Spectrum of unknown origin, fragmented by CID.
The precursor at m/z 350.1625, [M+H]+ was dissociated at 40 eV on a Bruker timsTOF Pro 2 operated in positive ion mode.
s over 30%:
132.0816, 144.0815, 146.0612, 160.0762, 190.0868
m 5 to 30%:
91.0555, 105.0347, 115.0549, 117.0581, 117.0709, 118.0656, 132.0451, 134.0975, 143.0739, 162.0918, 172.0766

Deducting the [M+H]+ adduct from the precursor gives 350.1625 - 1.0073 = 349.1552 Da.
Accurate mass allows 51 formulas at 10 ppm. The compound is C19H19N5O2 (+3.9 ppm, 13 rings plus double bonds).
Peak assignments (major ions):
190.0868 C11H12NO2+, loss of C8H8N4
160.0762 C10H10NO+, loss of C9H10N4O
146.0612 C9H8NO+, loss of C10H12N4O
144.0815 C10H10N+, loss of C9H10N4O2
132.0816 C9H10N+, loss of C10H10N4O2
With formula C19H19N5O2, the structure that explains the spectrum is O=C(Nc1ccc(-c2nnc[nH]2)cc1)c1ccccc1N1CCOCC1.
